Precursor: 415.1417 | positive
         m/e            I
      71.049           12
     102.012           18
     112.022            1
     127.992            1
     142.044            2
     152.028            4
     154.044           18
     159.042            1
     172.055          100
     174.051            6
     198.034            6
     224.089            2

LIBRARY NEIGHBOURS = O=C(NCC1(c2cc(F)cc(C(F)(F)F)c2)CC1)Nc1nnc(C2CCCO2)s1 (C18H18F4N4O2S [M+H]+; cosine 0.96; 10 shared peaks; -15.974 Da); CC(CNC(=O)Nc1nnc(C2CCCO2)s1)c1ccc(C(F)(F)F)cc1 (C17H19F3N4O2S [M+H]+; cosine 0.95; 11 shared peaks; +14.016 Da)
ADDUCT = [M+H]+
FORMULA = C18H21F3N4O2S
FRAGMENTS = 152.028 C6H6N3S+; 102.012 C2H4N3S+; 71.049 C4H7O+
GROUPS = urea, benzene ring, trifluoromethyl
SMILES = CC(C)(CNC(=O)Nc1nnc(C2CCCO2)s1)c1ccc(C(F)(F)F)cc1
NAME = 1-{2-methyl-2-[4-(trifluoromethyl)phenyl]propyl}-3-[5-(oxolan-2-yl)-1,3,4-thiadiazol-2-yl]urea
INSTRUMENT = Bruker timsTOF Pro 2
COLLISION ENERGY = 40 eV
CCS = 186.0
